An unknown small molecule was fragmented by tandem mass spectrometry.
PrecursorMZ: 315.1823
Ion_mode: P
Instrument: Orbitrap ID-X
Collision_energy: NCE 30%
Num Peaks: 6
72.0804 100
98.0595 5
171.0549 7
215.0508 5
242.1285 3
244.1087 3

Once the [M+H]+ adduct is accounted for, M = 315.1823 - 1.0073 = 314.1750 Da.
There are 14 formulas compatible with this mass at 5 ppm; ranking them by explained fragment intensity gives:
C17H22N4O2 +2.4 ppm, 96%
C9H26N6O4S +4.5 ppm, 92%
C10H22N10S +0.2 ppm, 88%
C12H25F3N4S -0.6 ppm, 88%
C8H24FN8O2P +2.0 ppm, 88%
Record: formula C17H22N4O2; mass accuracy +2.4 ppm; RDBE 9; chosen by fragment support.
Interpreting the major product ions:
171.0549 C10H7N2O+, loss of C7H16N2O
72.0804 C4H10N+, loss of C13H13N3O2
Fragment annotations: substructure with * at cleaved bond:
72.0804 *N1CCCC1
All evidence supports C17H22N4O2 with the connectivity CN(C)C(=O)Cn1ccc2cc(NC(=O)N3CCCC3)ccc21.
